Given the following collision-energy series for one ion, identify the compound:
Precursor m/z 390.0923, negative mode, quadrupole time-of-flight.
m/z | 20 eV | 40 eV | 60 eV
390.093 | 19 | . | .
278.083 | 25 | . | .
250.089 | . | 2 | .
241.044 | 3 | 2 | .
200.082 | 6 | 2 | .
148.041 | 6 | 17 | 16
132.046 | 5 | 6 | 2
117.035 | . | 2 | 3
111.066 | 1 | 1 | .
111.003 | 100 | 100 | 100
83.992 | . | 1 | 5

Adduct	[M-H]-
Fragments	278.083 C17H12NO3-, 148.041 C8H6NO2-, 111.003 C4H3N2S-
Formula	C21H17N3O3S
Smiles	Cc1ccc(NC(=O)c2oc3ccccc3c2CSc2ncccn2)c(O)c1
